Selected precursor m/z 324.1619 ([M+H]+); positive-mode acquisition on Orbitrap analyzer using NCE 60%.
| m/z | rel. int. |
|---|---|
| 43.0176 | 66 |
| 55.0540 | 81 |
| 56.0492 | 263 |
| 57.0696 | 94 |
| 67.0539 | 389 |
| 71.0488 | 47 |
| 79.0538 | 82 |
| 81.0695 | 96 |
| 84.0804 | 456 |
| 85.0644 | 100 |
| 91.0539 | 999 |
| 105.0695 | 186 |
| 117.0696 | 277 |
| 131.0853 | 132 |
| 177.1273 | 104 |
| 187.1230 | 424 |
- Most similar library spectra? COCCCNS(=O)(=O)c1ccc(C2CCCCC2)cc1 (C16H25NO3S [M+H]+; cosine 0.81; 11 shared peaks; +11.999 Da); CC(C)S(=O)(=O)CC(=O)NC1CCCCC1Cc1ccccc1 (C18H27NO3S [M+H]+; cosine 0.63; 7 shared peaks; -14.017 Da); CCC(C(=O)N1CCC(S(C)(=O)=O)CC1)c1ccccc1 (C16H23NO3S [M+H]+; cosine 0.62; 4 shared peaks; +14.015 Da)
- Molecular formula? C17H25NO3S
- Which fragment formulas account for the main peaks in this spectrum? 117.0696 C9H9+; 91.0539 C7H7+; 84.0804 C5H10N+; 67.0539 C5H7+; 56.0492 C3H6N+
- Can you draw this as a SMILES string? O=S(=O)(NCC1CCCO1)c1ccc(C2CCCCC2)cc1
- Name: 4-cyclohexyl-N-(tetrahydro-2-furanylmethyl)benzenesulfonamide
